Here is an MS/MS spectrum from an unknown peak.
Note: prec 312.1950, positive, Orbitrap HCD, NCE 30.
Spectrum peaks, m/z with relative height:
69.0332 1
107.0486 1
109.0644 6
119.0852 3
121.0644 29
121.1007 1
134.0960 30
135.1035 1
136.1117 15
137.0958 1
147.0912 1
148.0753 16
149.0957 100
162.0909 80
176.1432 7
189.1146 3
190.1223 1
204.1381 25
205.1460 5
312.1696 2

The [M+H]+ assignment implies a neutral mass of 312.1950 - 1.0073 = 311.1877 Da.
Within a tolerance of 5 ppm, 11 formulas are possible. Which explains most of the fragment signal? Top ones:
C15H26ClN5 +0.2 ppm, 53%
C13H22FN7O +2.4 ppm, 100%
C20H25NO2 -2.6 ppm, 100%
C13H25N7S -4.8 ppm, 18%
Tie-break: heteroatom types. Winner C20H25NO2 (-2.6 ppm, RDBE 9); runner-up C13H22FN7O needs more element kinds.
Diagnostic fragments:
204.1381 C13H18NO+, loss of C7H8O
162.0909 C10H12NO+, loss of C10H14O
149.0957 C10H13O+, loss of C10H13NO
148.0753 C9H10NO+, loss of C11H16O
136.1117 C9H14N+, loss of C11H12O2
134.0960 C9H12N+, loss of C11H14O2
121.0644 C8H9O+, loss of C12H17NO
Substructure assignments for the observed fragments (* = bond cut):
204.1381 *C(CC)C(=O)Nc1c(C)cc(C)cc1C
162.0909 *C(=O)Nc1c(C)cc(C)cc1C
149.0957 *C(CC)Oc1cccc(C)c1
136.1117 *Nc1c(C)cc(C)cc1C
Match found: C20H25NO2 / CCC(Oc1cccc(C)c1)C(=O)Nc1c(C)cc(C)cc1C
